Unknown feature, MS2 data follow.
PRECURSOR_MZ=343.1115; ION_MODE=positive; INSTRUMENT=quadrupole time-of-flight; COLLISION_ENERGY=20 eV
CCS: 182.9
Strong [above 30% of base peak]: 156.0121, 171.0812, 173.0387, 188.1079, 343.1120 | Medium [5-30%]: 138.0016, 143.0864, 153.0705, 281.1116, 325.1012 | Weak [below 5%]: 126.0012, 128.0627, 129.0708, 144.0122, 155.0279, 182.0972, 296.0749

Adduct [M+H]+ -> M = 343.1115 - 1.0073 = 342.1042 Da
Neutral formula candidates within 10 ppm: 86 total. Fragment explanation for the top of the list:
C9H20FN6O3PS +0.9 ppm, 100%
C18H18N2O3S +1.2 ppm, 100%
C15H19FN2O4S -2.1 ppm, 94%
C13H19ClN6OS +3.7 ppm, 98%
C12H19N6O2PS +4.2 ppm, 98%
Fragment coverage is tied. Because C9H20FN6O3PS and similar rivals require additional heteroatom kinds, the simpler C18H18N2O3S is chosen (+1.2 ppm; RDBE 11).
Interpreting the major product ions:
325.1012 C18H17N2O2S+, loss of water (H2O)
281.1116 C17H17N2S+, loss of CH2O3
188.1079 C12H14NO+, loss of C6H5NO2S
171.0812 C12H11O+, loss of C6H8N2O2S
156.0121 C6H6NO2S+, loss of C12H13NO
155.0279 C6H7N2OS+, loss of C12H12O2
153.0705 C12H9+, loss of C6H10N2O3S
143.0864 C11H11+, loss of C7H8N2O3S
138.0016 C6H4NOS+, loss of C12H15NO2
Assign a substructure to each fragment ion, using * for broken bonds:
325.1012 *C(=O)c1csc(CCNC(=O)C2CC23CCc2ccccc23)n1
188.1079 *NC(=O)C1CC12CCc1ccccc12
171.0812 *C(=O)C1CC12CCc1ccccc12
156.0121 *CCc1nc(C(=O)O)cs1
Answer: C18H18N2O3S, O=C(O)c1csc(CCNC(=O)C2CC23CCc2ccccc23)n1
